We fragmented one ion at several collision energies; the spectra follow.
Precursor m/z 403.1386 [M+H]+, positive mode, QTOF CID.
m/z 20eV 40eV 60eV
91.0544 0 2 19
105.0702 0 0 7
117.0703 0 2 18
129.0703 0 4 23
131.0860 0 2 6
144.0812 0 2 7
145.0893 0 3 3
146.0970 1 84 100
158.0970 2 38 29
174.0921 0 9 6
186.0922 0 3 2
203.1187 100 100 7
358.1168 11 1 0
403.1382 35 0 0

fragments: 358.1168 C19H15F3N3O+, 146.0970 C10H12N+, 129.0703 C10H9+, 117.0703 C9H9+, 91.0544 C7H7+
formula: C20H17F3N4O2
smiles: NC(=O)C1(c2ccccc2)CCN(Cc2nc(-c3cc(F)c(F)c(F)c3)no2)C1
